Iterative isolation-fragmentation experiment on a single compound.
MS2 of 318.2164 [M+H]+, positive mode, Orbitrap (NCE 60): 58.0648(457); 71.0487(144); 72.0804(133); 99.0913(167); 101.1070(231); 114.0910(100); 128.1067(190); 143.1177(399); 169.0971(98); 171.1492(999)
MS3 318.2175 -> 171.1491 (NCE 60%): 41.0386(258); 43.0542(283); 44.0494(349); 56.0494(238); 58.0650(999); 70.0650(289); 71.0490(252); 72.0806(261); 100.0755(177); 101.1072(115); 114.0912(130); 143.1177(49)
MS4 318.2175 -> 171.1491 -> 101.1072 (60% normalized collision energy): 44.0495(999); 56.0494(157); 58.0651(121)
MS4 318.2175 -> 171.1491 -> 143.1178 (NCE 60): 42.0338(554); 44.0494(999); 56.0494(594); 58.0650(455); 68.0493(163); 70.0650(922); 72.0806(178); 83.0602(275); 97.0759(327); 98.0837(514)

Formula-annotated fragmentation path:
C18H28N3O2+ -(C9H9NO)-> C9H19N2O+ -(C4H6O)-> C5H13N2+
C18H28N3O2+ -(C9H9NO)-> C9H19N2O+ -(C2H4)-> C7H15N2O+
{"formula": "C18H27N3O2", "smiles": "Cc1ccc(NC(=O)N2CCCN(C3CCOC3)CC2)cc1C"}
